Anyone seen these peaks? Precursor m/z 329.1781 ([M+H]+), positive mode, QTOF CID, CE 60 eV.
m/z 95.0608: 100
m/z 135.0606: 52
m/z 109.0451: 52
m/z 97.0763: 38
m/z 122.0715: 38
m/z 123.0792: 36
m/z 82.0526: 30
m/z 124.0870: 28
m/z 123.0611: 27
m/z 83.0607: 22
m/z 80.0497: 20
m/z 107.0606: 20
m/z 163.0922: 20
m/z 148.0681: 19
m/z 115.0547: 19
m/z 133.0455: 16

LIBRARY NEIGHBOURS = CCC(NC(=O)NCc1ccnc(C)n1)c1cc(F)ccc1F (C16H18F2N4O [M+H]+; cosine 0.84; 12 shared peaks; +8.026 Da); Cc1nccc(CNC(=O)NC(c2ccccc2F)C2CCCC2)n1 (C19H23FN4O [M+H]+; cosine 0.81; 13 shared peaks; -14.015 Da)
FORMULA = C18H21FN4O
FRAGMENTS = 135.0606 C9H8F+; 124.0870 C6H10N3+; 123.0611 C8H8F+; 122.0715 C6H8N3+; 109.0451 C7H6F+; 97.0763 C5H9N2+; 95.0608 C5H7N2+; 82.0526 C4H6N2+
SMILES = Fc1cccc2c1CCC(C)C2NC(=O)NCc1ccnc(C)n1
NAME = 3-(5-fluoro-2-methyl-1,2,3,4-tetrahydronaphthalen-1-yl)-1-[(2-methylpyrimidin-4-yl)methyl]urea
